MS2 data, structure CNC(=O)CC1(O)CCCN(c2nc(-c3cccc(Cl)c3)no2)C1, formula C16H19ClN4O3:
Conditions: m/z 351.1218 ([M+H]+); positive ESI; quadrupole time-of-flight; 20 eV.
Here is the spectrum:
(124.076, 7)
(142.087, 9)
(155.119, 8)
(181.098, 73)
(199.108, 71)
(333.111, 43)
(351.122, 100)
Ion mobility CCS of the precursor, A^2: 177.6
